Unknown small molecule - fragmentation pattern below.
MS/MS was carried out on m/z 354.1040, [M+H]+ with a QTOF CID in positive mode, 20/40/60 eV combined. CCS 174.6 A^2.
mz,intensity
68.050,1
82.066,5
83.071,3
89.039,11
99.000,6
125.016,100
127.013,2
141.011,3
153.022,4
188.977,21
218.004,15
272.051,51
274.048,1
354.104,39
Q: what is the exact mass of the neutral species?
353.0965
List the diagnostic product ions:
125.016 = chlorobenzyl
Deduce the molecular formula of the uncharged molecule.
C16H20ClN3O2S
Determine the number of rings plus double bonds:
8
Which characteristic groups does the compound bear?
sulfonamide; benzene ring; piperidine; pyrazole; aryl chloride
Candidate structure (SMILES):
Cc1cnn(C2CCCN(S(=O)(=O)c3c(C)cccc3Cl)C2)c1
